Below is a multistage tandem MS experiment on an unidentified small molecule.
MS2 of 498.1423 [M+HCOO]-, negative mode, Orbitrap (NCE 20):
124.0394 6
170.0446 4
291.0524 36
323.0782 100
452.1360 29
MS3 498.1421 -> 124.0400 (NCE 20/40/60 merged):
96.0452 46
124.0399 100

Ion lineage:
C25H25ClN3O6- -(C19H19ClN2O4)-> C6H6NO2-
Elemental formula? C24H24ClN3O4. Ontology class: Peptidomimetics / Hybrid peptides. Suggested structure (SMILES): c1cccc2c(CC(NC(=O)C3CC(=O)N(Cc4ccc(Cl)cc4)C3)C(=O)OC)c[nH]c12.
